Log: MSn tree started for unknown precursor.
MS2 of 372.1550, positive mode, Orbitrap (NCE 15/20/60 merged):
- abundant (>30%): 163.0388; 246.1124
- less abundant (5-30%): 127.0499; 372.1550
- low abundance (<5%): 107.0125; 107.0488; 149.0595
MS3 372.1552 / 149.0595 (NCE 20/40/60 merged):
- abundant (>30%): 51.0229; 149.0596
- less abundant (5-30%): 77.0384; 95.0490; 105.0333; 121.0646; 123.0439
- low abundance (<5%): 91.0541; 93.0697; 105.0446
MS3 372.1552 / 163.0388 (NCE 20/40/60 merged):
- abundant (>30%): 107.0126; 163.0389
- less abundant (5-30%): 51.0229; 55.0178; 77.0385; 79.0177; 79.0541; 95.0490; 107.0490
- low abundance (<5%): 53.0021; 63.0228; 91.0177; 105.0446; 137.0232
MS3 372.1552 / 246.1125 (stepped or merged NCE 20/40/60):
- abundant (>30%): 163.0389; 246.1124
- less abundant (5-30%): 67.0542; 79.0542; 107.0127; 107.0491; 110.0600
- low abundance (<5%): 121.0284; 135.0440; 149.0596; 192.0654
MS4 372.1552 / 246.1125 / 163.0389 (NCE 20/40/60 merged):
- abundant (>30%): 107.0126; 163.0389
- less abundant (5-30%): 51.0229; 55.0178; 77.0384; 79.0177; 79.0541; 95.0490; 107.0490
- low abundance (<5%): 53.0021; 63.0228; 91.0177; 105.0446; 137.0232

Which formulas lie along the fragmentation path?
C19H22N3O5+, minus C10H13N3O3 gives C9H9O2+
C19H22N3O5+, minus C10H15N3O2 gives C9H7O3+
C19H22N3O5+, minus C5H6N2O2 gives C14H16NO3+, minus C5H9N gives C9H7O3+
Ionization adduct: [M+H]+
Formula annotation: C19H21N3O5
What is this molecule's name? 2-{[1-(2,3-dihydro-1,4-benzodioxine-5-carbonyl)piperidin-4-yl]oxy}-5-methoxypyrimidine
2D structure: c12c(cccc1C(=O)N1CCC(Oc3ncc(OC)cn3)CC1)OCCO2
